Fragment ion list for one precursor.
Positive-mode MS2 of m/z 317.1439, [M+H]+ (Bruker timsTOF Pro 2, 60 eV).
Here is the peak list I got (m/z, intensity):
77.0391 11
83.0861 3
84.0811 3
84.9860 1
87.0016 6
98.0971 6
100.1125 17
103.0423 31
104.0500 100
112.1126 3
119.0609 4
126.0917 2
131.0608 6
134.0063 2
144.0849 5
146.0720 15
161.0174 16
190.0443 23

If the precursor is [M+H]+, then M = 317.1439 - 1.0073 = 316.1366 Da.
Of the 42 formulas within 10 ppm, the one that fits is C16H20N4OS (+2.7 ppm, RDBE 9).
Explained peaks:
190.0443 C9H8N3S+, loss of C7H13NO
161.0174 C8H5N2S+, loss of C8H16N2O
146.0720 C8H8N3+, loss of C8H13NOS
104.0500 C7H6N+, loss of C9H15N3OS
100.1125 C6H14N+, loss of C10H7N3OS
Rough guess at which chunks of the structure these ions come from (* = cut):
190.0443 *CSc1nnc(-c2ccccc2)[nH]1
146.0720 *c1nnc(-c2ccccc2)[nH]1
100.1125 *N1CCCC(C)C1
Structure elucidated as CC1CCCN(C(=O)CSc2nnc(-c3ccccc3)[nH]2)C1; its formula is C16H20N4OS.
